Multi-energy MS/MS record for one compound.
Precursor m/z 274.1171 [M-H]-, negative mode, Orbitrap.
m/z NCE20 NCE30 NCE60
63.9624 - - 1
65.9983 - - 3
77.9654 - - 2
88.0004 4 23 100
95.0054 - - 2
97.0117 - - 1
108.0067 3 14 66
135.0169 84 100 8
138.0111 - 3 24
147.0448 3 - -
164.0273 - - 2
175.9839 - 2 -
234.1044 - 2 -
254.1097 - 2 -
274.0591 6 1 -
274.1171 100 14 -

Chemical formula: C12H16F3N3O. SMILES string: C(C)(C)C1CC(NC(=O)c2[nH]ncc2C(F)(F)F)C1.
